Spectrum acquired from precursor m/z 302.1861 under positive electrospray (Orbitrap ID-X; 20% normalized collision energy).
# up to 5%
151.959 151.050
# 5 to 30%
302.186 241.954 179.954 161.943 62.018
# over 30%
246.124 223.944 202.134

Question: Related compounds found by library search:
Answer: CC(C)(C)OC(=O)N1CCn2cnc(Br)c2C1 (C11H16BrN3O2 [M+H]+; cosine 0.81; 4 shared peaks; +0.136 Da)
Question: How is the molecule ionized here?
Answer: [M+H]+
Question: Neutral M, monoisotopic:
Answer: 301.1790
Question: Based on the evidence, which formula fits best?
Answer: C17H23N3O2
